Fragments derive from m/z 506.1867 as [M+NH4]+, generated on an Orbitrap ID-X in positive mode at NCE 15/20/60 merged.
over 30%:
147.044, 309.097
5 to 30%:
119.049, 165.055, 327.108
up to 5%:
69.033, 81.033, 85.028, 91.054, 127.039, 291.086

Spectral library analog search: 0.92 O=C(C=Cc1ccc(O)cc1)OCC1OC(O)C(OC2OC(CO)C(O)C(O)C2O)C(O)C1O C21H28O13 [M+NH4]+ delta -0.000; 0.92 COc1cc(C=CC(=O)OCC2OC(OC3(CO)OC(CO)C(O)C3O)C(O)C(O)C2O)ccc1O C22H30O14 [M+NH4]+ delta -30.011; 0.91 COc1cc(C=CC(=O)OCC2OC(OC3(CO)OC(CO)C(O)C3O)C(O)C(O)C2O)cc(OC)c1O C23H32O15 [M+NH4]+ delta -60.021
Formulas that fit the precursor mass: C21H28O13 (-0.2 ppm), C18H23ClF6N6O (+0.5 ppm), C17H32F4O7S2 (+0.6 ppm), C27H30Cl2O4 (+1.6 ppm); 201 CHNOPSFCl formulas within 5 ppm
Which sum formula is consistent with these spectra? C21H28O13
MS2 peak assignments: 327.108 C15H19O8+; 309.097 C15H17O7+; 147.044 C9H7O2+
Neutral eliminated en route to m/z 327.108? C6H13NO5
Which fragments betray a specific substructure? 147.044 = coumaroyl acylium; 91.054 = benzyl/tropylium
Chemical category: Phenylpropanoids and polyketides > Cinnamic acids and derivatives > Hydroxycinnamic acids and derivatives
Which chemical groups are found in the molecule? ester; phenol; alcohol; glycoside; benzene ring
Identified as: alpha-D-Glucopyranoside, beta-L-fructofuranosyl 6-O-[(2E)-3-(4-hydroxyphenyl)-1-oxo-2-propen-1-yl]-
Output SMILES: O=C(C=Cc1ccc(O)cc1)OCC1OC(OC2(CO)OC(CO)C(O)C2O)C(O)C(O)C1O
